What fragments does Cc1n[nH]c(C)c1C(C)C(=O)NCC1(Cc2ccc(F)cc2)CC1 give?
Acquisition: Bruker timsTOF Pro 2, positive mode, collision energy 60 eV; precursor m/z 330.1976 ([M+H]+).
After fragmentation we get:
strong (>30%): 109.0451 [C7H6F+] 123.0921 [C7H11N2+]
medium (5-30%): 82.0657 [C5H8N+] 83.0297 83.0734 [C5H9N+] 115.0546 [C9H7+] 133.0454 [C9H6F+] 135.0610 [C9H8F+]
weak (<5%): 68.0498 [C4H6N+] 95.0610 97.0764 [C5H9N2+] 123.0611 [C8H8F+] 128.0625 146.0532 [C10H7F+] 147.0611 [C10H8F+] 148.0683 [C10H9F+]
